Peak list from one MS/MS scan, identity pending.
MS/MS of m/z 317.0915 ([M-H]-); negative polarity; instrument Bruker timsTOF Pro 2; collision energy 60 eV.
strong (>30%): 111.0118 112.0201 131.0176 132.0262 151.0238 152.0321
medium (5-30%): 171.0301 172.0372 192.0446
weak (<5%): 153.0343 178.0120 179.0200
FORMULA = C14H14F4N2O2
SMILES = CN1C(=O)CCC1C(=O)Nc1cccc(C(F)C(F)(F)F)c1
